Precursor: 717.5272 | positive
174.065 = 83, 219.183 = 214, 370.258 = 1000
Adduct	[2M+Na]+
Neutral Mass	347.2685
Formula	C19H33N5O
Smiles	CC(NC(=O)N1CCCN(CC2CCCCC2)CC1)c1ccn(C)n1
Instrument	Bruker timsTOF Pro 2
Collision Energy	40 eV
Ccs	272.5
